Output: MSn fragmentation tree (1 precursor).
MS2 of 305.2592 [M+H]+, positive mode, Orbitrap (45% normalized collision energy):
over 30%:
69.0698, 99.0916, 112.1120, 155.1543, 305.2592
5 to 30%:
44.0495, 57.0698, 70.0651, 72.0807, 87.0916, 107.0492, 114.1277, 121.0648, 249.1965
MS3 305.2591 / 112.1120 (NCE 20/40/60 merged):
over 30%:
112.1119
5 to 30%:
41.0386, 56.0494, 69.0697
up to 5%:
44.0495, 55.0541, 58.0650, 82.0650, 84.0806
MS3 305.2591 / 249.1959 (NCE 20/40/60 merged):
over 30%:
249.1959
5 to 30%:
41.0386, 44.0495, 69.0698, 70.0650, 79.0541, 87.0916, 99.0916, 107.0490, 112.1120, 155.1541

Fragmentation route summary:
C19H33N2O+, minus C12H19NO gives C7H14N+
C19H33N2O+, minus C4H8 gives C15H25N2O+
{"formula": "C19H32N2O", "smiles": "CC(C)(C)c1ccccc1OCCCCCN1CCNCC1"}
